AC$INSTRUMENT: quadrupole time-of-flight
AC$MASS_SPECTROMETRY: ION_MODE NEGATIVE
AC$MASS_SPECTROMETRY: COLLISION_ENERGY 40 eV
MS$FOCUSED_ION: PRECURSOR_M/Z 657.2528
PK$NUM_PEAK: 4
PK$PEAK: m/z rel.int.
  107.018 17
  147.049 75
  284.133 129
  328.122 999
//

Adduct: [2M-H]-
Formula: C15H23NO5S
Groups: carboxylic acid; amide; sulfone; pyrrolidine
Smiles: CC(C)(C(=O)N1CCC2(C(=O)O)CCCC12)S(=O)(=O)C1CC1
